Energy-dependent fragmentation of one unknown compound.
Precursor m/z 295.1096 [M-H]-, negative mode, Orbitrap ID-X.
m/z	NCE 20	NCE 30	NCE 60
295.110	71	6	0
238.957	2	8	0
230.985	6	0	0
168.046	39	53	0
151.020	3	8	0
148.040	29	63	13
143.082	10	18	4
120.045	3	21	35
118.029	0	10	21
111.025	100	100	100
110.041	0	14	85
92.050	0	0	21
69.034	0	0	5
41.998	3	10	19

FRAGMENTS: 148.040 C8H6NO2-, 143.082 C6H11N2O2-, 120.045 C7H6NO-, 118.029 C7H4NO-, 111.025 C6H4FO-, 92.050 C6H6N-, 41.998 CNO-
FORMULA: C14H17FN2O4
SMILES: NC(=O)C1(O)CCN(C(=O)COc2ccccc2F)CC1
